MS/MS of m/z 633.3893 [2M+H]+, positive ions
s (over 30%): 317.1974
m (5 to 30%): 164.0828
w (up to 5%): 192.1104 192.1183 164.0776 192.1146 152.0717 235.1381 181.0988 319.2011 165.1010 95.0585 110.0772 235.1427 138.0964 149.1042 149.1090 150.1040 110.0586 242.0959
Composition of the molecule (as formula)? C17H24N4O2. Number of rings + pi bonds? 8. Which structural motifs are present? amide; piperidine; pyrazole. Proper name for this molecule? 1-(5-tert-butyl-1,2-oxazole-3-carbonyl)-4-(3-methyl-1H-pyrazol-4-yl)piperidine. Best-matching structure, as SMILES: Cc1n[nH]cc1C1CCN(C(=O)c2cc(C(C)(C)C)on2)CC1. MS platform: Bruker timsTOF Pro 2. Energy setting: 20/40/60 eV combined. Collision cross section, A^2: 264.1.
